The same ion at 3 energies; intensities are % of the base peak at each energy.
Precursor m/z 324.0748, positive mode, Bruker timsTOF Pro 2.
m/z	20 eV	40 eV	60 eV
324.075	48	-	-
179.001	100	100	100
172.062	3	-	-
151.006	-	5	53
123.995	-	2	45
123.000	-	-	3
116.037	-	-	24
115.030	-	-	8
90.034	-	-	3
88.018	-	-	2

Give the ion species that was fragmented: [M+H]+
Which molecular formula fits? C14H14ClN3O4
Elucidated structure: C1(O)(C(=O)O)CCN(C(=O)c2cnn3cccc(Cl)c23)CC1
